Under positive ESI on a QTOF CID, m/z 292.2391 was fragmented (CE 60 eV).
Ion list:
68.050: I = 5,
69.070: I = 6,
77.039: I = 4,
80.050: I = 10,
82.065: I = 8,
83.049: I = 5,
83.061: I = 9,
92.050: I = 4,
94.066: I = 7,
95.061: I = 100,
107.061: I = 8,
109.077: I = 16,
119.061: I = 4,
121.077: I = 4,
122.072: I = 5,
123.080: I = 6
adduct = [M+H]+
precursor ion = C17H30N3O+
formula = C17H29N3O
smiles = CC(C)=CCCC(C)NC1CCCOC1c1cnn(C)c1
